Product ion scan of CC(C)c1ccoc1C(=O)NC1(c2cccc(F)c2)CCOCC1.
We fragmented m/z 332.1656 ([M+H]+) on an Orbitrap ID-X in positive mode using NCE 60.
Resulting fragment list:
{"peak_list": [[81.070, 0.216, "C6H9+"], [91.054, 0.336, "C7H7+"], [109.028, 0.130, "C6H5O2+"], [109.045, 1.000, "C7H6F+"], [109.064, 0.222, "C7H9O+"], [119.049, 0.122, "C8H7O+"], [123.060, 0.198, "C8H8F+"], [135.060, 0.222, "C9H8F+"], [137.060, 0.884, "C8H9O2+"], [146.052, 0.253, "C10H7F+"], [149.076, 0.486, "C10H10F+"], [154.086, 0.260, "C8H12NO2+"]]}
